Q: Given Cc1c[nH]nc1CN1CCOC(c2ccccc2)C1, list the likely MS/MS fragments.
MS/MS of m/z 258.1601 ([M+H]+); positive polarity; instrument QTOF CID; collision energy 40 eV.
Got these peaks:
strong (>30%): 95.061 [C5H7N2+]
medium (5-30%): 105.070 [C8H9+] 115.055 [C9H7+] 119.073 [C8H9N+] 120.081 [C8H10N+] 130.067 [C9H8N+] 132.082 [C9H10N+] 164.108 [C10H14NO+]
weak (<5%): 91.055 [C7H7+] 117.058 [C8H7N+] 118.065 [C8H8N+]
